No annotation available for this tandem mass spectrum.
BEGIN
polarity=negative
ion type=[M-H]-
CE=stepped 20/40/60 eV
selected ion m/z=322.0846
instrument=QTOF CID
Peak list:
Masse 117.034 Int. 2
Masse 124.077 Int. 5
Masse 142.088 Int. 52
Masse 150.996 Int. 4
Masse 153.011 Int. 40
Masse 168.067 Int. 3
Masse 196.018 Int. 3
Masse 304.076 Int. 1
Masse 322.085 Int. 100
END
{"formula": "C16H18ClNO4", "smiles": "C1(C(=O)NC2CCC(C(=O)O)CC2)Cc2cc(Cl)ccc2O1"}
